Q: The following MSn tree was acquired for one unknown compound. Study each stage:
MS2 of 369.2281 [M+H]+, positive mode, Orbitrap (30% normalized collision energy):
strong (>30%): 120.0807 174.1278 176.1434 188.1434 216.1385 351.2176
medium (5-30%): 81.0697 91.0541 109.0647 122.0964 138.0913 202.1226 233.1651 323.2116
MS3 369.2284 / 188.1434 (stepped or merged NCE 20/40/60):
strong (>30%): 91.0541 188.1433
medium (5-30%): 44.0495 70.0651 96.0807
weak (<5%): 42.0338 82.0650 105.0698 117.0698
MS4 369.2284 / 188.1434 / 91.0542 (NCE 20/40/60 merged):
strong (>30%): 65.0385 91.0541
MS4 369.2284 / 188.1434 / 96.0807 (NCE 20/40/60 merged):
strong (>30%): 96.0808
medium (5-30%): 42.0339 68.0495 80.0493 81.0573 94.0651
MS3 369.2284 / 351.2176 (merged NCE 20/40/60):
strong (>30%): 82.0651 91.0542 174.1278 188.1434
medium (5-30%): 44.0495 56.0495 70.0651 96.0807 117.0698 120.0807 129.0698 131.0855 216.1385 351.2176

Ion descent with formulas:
C21H29N4O2+, minus C8H11N3O2 gives C13H18N+, minus C6H11N gives C7H7+
C21H29N4O2+, minus C8H11N3O2 gives C13H18N+, minus C7H8 gives C6H10N+
C21H29N4O2+, minus H2O gives C21H27N4O+
Formula: C21H28N4O2
Report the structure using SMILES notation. C1CCC1(O)Cc1cn(CC(=O)N2CCC(Cc3ccccc3)CC2)nn1
